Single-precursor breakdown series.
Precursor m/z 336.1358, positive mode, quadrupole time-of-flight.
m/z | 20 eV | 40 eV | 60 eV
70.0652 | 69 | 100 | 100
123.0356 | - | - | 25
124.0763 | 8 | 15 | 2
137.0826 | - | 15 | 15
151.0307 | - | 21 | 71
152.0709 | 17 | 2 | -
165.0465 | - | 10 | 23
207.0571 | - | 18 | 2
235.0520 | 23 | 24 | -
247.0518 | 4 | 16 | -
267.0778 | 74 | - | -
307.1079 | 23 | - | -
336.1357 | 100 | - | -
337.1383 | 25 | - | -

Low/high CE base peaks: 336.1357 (C16H19FN3O4+) / 70.0652 (C4H8N+).
Q: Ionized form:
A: [M+H]+
Q: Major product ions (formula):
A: 307.1079 C15H16FN2O4+, 267.0778 C12H12FN2O4+, 247.0518 C12H8FN2O3+, 235.0520 C11H8FN2O3+, 207.0571 C10H8FN2O2+, 165.0465 C8H6FN2O+, 152.0709 C8H10NO2+, 151.0307 C7H4FN2O+
Q: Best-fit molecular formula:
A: C16H18FN3O4
Q: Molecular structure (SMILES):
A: COC(=O)Nc1cc(NC(=O)C2CC(=O)N(C3CC3)C2)ccc1F
